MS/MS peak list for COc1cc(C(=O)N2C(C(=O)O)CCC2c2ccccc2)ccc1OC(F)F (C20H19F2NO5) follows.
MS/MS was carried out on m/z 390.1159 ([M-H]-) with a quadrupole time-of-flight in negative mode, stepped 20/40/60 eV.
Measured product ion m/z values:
DOMINANT (over 30%): [390.116 [C20H18F2NO5-] 173.042 [C8H7F2O2-] 330.096 [C18H14F2NO3-] 158.019 [C7H4F2O2-]]
INTERMEDIATE (5 to 30%): [242.064 [C11H10F2NO3-] 331.103 280.098 [C17H14NO3-] 318.096 [C17H14F2NO3-] 215.052 172.077 [C11H10NO-] 290.082 [C18H12NO3-]]
MINOR (up to 5%): [144.082 [C10H10N-]]
CCS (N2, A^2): 189.3
